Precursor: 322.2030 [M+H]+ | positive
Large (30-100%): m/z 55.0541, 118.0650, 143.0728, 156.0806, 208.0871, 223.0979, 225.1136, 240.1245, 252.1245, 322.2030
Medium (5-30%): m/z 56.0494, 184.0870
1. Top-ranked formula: C19H23N5
2. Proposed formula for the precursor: C19H24N5+
3. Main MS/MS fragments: 252.1245 C14H14N5+, 240.1245 C13H14N5+, 225.1136 C13H13N4+, 223.0979 C13H11N4+, 208.0871 C13H10N3+, 56.0494 C3H6N+, 55.0541 C4H7+
4. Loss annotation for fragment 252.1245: C5H10
5. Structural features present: benzene ring; piperidine; pyrazole
6. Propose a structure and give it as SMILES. Cc1nnc(N2CCC(C)CC2)c2nn(-c3ccccc3)c(C)c12
7. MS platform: Orbitrap ID-X
8. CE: NCE 75%
